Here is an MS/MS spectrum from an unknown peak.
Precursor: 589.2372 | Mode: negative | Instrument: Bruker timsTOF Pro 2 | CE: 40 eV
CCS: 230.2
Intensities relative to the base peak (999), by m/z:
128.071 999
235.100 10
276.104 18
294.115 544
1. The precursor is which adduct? [2M-H]-
2. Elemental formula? C15H18FNO4
3. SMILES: C(=O)(Cc1ccc(OC)c(F)c1)N1CCCCC1C(=O)O
